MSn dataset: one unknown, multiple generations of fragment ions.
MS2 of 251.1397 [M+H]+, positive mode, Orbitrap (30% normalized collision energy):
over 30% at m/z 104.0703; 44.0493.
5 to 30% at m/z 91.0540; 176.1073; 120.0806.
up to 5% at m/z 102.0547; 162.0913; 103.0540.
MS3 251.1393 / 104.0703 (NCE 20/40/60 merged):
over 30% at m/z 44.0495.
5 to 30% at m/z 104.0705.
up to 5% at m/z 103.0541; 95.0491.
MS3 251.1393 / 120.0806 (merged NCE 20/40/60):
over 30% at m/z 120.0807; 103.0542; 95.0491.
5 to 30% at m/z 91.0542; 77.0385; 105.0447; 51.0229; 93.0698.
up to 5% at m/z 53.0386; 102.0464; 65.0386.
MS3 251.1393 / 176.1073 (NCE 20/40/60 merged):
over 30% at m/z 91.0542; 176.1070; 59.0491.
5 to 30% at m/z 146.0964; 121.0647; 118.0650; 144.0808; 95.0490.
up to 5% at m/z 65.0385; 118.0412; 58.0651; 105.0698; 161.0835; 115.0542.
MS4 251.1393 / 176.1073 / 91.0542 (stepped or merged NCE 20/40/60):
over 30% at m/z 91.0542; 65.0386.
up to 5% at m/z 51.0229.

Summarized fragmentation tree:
C13H19N2O3+, minus C9H9NO gives C4H10NO2+
C13H19N2O3+, minus C5H9NO3 gives C8H10N+
C13H19N2O3+, minus C2H5NO2 gives C11H14NO+, minus C4H7NO gives C7H7+
Formula: C13H18N2O3
Smiles: COC(=O)C(C)NC(=O)C(CN)c1ccccc1
